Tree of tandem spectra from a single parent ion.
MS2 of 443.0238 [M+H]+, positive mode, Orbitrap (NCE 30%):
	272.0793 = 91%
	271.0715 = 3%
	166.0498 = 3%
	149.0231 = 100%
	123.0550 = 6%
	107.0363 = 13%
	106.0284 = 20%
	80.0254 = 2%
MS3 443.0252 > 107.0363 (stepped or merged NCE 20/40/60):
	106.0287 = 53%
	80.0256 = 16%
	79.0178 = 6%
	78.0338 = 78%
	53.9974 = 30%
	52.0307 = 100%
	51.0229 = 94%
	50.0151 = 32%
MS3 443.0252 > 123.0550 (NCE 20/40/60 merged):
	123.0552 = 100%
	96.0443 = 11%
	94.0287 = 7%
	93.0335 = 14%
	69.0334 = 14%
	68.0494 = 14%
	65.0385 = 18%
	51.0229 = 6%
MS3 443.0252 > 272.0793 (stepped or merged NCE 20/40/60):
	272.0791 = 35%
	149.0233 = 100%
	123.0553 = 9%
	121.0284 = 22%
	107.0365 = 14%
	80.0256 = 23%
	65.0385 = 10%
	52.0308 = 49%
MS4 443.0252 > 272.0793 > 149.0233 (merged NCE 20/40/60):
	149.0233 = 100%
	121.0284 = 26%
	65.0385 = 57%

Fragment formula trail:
C20H16BrN2O5+ -(C14H11BrNO4)-> C6H5NO+
C20H16BrN2O5+ -(C14H9BrO4)-> C6H7N2O+
C20H16BrN2O5+ -(C6H4BrO)-> C14H12N2O4+ -(C6H7N2O)-> C8H5O3+
1. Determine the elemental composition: C20H15BrN2O5
2. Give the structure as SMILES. O=C(NN=Cc1ccc(COc2ccc(Br)cc2)o1)c1ccc2c(c1)OCO2
